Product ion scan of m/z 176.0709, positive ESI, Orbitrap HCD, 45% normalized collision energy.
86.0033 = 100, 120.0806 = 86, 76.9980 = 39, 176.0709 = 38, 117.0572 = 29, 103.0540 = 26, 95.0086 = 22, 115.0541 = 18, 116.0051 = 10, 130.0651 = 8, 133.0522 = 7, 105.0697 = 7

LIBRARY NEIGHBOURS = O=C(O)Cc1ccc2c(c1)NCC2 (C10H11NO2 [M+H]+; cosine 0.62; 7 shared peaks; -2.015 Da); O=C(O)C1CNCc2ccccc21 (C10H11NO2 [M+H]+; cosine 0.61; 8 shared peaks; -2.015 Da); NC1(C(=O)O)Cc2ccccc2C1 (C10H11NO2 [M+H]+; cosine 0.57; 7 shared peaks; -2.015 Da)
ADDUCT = [M+H]+
FORMULA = C10H9NO2
FRAGMENTS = 117.0572 C8H7N+, 115.0541 C9H7+, 103.0540 C8H7+
RDBE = 7
CLASS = Phenylpropanoids and polyketides > Coumarins and derivatives
NP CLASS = Shikimates and Phenylpropanoids > Coumarins > Simple coumarins
SMILES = Cc1cc(=O)oc2cc(N)ccc12
NAME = 7-Amino-4-methylcoumarin
REPORTED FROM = Nicotiana tabacum
